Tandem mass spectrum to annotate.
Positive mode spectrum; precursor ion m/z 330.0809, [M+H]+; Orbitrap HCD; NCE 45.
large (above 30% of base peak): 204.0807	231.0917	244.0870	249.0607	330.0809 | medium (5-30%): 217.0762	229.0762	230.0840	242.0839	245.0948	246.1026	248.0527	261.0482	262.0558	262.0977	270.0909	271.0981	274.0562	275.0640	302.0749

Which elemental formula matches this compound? C18H11N5S
Compound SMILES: c1ccc(-c2cc(-c3nn4cnnc4s3)c3ccccc3n2)cc1
